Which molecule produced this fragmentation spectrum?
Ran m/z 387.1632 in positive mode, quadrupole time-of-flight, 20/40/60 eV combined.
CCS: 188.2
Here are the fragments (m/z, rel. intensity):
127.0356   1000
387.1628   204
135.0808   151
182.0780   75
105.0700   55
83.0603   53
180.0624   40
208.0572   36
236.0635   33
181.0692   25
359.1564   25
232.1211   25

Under [M+H]+, neutral M equals 387.1632 - 1.0073 = 386.1559 Da.
107 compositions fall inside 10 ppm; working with C20H20F2N4O2 (+1.3 ppm; RDBE 12).
Consistent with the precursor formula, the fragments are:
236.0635 C11H8F2N3O+, loss of C9H13NO
135.0808 C9H11O+, loss of C11H10F2N4O
127.0356 C7H5F2+, loss of C13H16N4O2
105.0700 C8H9+, loss of C12H12F2N4O2
Substructures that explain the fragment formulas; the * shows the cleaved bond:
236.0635 *C(=O)c1nnn(Cc2ccc(F)cc2F)c1C
135.0808 *CCc1cccc(OC)c1
127.0356 *Cc1ccc(F)cc1F
105.0700 *CCc1cccc(*)c1
Output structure COc1cccc(CCNC(=O)c2nnn(Cc3ccc(F)cc3F)c2C)c1, formula C20H20F2N4O2.
